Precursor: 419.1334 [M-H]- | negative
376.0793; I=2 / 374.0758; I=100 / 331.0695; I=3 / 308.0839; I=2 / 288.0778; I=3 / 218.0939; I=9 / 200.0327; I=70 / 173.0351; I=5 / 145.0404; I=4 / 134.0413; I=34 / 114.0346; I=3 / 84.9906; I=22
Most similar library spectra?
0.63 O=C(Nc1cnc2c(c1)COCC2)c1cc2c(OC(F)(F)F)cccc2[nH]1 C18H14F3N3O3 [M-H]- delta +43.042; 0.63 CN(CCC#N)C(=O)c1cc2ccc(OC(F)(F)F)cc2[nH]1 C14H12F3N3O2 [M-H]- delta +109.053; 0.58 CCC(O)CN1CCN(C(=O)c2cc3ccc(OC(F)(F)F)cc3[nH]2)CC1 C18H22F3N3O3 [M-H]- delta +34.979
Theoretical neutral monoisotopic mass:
420.1409
Suggest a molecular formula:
C20H19F3N4O3
Give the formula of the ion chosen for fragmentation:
C20H18F3N4O3-
Fragment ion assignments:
374.0758 C18H11F3N3O3-, 288.0778 C17H10N3O2-, 218.0939 C11H12N3O2-, 200.0327 C9H5F3NO-, 173.0351 C9H5N2O2-, 145.0404 C8H5N2O-, 84.9906 CF3O-
Which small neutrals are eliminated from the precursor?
C2H7N (dimethylamine or ethylamine) to 374.0758
Annotated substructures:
amide, urea, benzene ring, indole, trifluoromethyl
Which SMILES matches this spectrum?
CN(C)C(=O)Nc1cccc(CNC(=O)c2cc3c(OC(F)(F)F)cccc3[nH]2)c1
Instrument:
Bruker timsTOF Pro 2
Collision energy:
40 eV
Collision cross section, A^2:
192.7
